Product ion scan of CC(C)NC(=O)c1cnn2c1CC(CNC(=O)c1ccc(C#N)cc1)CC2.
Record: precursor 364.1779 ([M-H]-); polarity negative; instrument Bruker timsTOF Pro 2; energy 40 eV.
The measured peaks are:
{"peaks": {"102.036": 100, "218.130": 26, "145.041": 19, "133.077": 16, "364.179": 4}}
Collision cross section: 187.8
